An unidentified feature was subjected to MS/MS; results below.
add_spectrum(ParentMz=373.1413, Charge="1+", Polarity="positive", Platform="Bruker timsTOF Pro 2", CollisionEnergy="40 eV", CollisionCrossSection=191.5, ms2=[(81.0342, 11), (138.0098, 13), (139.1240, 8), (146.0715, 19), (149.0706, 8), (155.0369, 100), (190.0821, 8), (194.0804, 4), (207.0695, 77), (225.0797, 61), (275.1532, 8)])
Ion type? [M+Na]+. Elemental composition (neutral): C17H23ClN4O2. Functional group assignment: amide, aniline nitrogen, benzene ring, aryl chloride. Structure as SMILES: CCCC(=O)Nc1ccc(Cl)c(NCc2noc(C(C)(C)C)n2)c1.
